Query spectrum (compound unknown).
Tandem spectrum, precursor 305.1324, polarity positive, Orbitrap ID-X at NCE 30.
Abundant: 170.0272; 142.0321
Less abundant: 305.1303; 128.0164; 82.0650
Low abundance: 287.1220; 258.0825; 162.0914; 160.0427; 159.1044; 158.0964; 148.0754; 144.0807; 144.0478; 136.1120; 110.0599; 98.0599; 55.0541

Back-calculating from [M+H]+, 305.1324 - 1.0073 yields a neutral mass of 304.1251 Da.
The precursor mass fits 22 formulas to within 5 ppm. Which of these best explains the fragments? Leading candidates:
C9H20N8S2 -0.4 ppm, 53%
C14H14F2N6 +1.1 ppm, 58%
C13H21FN2O3S -1.9 ppm, 97%
C16H20N2O2S +1.9 ppm, 100%
C11H15F3N6O -2.7 ppm, 63%
On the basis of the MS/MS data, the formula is C16H20N2O2S (+1.9 ppm; 8 rings and double bonds).
Interpretation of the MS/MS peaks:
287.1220 C16H19N2OS+, loss of water (H2O)
170.0272 C7H8NO2S+, loss of C9H13N
158.0964 C11H12N+, loss of C5H9NO2S
142.0321 C6H8NOS+, loss of C10H13NO
128.0164 C5H6NOS+, loss of C11H15NO
Rough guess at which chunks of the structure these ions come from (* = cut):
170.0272 *C(=O)CSc1nc(C)c(C)o1
142.0321 *CSc1nc(C)c(C)o1
128.0164 *Sc1nc(C)c(C)o1
In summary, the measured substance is C(C)c1cccc(C)c1NC(=O)CSc1nc(C)c(C)o1, of composition C16H20N2O2S.
